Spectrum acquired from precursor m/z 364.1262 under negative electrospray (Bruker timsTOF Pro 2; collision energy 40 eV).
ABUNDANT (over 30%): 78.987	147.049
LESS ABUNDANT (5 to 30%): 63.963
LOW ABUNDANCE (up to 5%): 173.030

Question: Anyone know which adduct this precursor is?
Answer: [M-H]-
Question: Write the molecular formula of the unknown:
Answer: C15H27NO5S2
Question: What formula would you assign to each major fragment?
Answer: 147.049 C6H11O2S-; 78.987 CH3O2S-; 63.963 O2S-
Question: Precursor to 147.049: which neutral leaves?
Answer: C9H15NO3S
Question: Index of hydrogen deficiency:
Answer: 3
Question: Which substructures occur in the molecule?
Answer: amide, sulfone
Question: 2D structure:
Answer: CCCCN(C(=O)CS(=O)(=O)C1CCCC1)C1CCS(=O)(=O)C1
